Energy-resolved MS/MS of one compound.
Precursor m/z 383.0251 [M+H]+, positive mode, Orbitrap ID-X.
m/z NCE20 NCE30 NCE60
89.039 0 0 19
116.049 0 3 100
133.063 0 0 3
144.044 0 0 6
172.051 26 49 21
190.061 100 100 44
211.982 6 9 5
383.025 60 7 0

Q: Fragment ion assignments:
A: 172.051 C9H6N3O+
Q: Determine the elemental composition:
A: C16H11BrN6O
Q: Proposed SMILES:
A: O=C(Nc1n[nH]c2cc(Br)ccc12)c1cc(-c2cccnc2)n[nH]1
